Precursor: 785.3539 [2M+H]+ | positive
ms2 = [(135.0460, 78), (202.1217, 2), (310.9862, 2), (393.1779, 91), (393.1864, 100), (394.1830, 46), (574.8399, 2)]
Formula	C23H24N2O4
Fragments	135.0460 C8H7O2+
Smiles	O=C1CCc2cc(C(=O)N(Cc3ccc4c(c3)OCO4)C3CCCC3)ccc2N1
Instrument	Bruker timsTOF Pro 2
Collision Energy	40 eV
Ccs	277.6
